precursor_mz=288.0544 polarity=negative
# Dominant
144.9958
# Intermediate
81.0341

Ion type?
[M-H]-
Formulas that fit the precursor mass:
C11H15NO6S (-1.1 ppm), C8H13F2NO8 (+2.6 ppm), C8H12F4N3O2P (+4.7 ppm); 20 CHNOPSFCl formulas within 5 ppm
Formula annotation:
C11H15NO6S
Annotate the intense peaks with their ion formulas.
144.9958 C5H5O3S-, 81.0341 C5H5O-
SMILES:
CCC1(O)CN(S(=O)(=O)c2cc(C(=O)O)oc2C)C1
Instrument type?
Orbitrap ID-X
Collision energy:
20% (normalized)
